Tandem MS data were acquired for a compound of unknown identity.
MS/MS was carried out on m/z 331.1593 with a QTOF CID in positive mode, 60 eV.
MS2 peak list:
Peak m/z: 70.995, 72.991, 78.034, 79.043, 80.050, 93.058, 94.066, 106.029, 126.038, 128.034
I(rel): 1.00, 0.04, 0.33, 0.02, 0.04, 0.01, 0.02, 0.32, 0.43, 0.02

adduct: [M+H]+
formula: C17H22N4OS
smiles: CCc1nc(CNC2CCN(C(=O)c3ccncc3)CC2)cs1
